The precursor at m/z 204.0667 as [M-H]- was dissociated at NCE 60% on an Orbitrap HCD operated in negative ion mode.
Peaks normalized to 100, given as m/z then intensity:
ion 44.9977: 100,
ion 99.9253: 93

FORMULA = C11H11NO3
FRAGMENTS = 44.9977 CHO2-
SMILES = O=C(O)c1cccc(C(=O)NC2CC2)c1
